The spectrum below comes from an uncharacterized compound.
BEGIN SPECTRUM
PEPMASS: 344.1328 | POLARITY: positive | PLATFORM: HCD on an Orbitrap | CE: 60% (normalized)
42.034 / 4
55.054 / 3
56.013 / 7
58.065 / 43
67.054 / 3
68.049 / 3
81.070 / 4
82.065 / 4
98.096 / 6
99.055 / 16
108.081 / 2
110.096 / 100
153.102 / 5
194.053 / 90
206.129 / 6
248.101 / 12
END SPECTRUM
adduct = [M+H]+
neutral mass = 343.1256
precursor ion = C14H17F3N5O2+
fragments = 194.053 C6H7F3N3O+; 110.096 C7H12N+; 58.065 C3H8N+
formula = C14H16F3N5O2
groups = tertiary amine, piperidine, pyrimidine, trifluoromethyl
smiles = FC(F)(F)c1nnc(CN2CCCC(COc3ncccn3)C2)o1
